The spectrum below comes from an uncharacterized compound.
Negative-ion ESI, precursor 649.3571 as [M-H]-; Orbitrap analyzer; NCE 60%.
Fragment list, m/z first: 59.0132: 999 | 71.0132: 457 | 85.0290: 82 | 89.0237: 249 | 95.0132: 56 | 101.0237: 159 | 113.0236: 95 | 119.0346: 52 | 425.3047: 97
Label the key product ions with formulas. 425.3047 C28H41O3-; 101.0237 C4H5O3-; 89.0237 C3H5O3-; 71.0132 C3H3O2-; 59.0132 C2H3O2-. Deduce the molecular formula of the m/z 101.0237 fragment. C4H5O3-. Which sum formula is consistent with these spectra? C35H54O11. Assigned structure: CC1(C)CCC2(C(=O)O)CCC3=C(CCC4C3(C)CCC3C4(C)CC(O)C(OC4OC(CO)C(O)C(O)C4O)C3(C)C(=O)O)C2C1. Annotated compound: Fallaxsaponin A.
